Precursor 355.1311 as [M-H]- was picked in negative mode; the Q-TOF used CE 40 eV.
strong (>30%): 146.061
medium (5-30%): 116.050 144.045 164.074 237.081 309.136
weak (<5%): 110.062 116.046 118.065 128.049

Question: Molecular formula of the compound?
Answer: C19H20N2O5
Question: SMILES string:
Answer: Cc1oc(CNC(=O)CCN2C(=O)CCc3ccccc32)cc1C(=O)O
Question: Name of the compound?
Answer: 2-methyl-5-{[3-(2-oxo-1,2,3,4-tetrahydroquinolin-1-yl)propanamido]methyl}furan-3-carboxylic acid
